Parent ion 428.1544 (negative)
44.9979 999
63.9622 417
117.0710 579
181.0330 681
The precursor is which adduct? [M+HCOO]-. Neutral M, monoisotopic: 383.1555. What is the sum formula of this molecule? C22H25NO3S. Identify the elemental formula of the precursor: C23H26NO5S-. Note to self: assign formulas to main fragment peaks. 181.0330 C9H9O2S-; 117.0710 C9H9-; 63.9622 O2S-. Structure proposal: Cc1cccc(C2(NC(=O)C3CCS(=O)(=O)c4ccccc43)CCCC2)c1. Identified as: N-[1-(3-methylphenyl)cyclopentyl]-1,1-dioxo-3,4-dihydro-2H-1lambda6-benzothiopyran-4-carboxamide. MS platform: Orbitrap ID-X. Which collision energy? NCE 60.
